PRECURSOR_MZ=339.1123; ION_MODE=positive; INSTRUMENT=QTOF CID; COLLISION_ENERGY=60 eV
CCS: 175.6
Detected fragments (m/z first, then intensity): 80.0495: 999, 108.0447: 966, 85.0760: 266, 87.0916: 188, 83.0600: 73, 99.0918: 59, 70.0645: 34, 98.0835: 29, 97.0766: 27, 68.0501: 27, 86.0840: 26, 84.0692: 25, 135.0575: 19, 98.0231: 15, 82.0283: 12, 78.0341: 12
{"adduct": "[M+H]+", "formula": "C14H18N4O4S", "groups": "tertiary amine; sulfonamide; pyridine; piperazine", "smiles": "O=S(=O)(Cc1ccon1)N1CCN(Cc2ncccc2O)CC1", "name": "2-({4-[(1,2-oxazol-3-yl)methanesulfonyl]piperazin-1-yl}methyl)pyridin-3-ol"}
